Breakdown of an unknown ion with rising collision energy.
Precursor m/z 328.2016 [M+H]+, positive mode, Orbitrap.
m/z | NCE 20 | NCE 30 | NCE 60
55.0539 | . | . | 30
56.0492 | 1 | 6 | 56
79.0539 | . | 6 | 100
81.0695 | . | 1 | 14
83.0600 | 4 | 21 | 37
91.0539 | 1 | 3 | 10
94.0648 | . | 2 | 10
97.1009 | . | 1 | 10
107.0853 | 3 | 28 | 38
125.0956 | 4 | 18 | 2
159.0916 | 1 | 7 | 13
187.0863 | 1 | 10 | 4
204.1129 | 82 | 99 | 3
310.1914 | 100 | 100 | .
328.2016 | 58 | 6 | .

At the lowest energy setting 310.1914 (C19H24N3O+) is the base peak; at the highest, 79.0539 (C6H7+) is.
Assign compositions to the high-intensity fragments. 310.1914 C19H24N3O+, 204.1129 C11H14N3O+, 159.0916 C10H11N2+, 125.0956 C8H13O+, 107.0853 C8H11+, 97.1009 C7H13+, 91.0539 C7H7+, 83.0600 C4H7N2+. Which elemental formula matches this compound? C19H25N3O2. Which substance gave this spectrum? 3-cyclopentyl-N-(1,5-dimethyl-3-oxo-2-phenyl-2,3-dihydro-1H-pyrazol-4-yl)propanamide. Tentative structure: Cc1c(NC(=O)CCC2CCCC2)c(=O)n(-c2ccccc2)n1C.
